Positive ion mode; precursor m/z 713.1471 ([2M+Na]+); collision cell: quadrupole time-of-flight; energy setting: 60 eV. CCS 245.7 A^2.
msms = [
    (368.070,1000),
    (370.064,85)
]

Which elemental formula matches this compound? C16H15N3O4S. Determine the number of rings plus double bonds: 11.
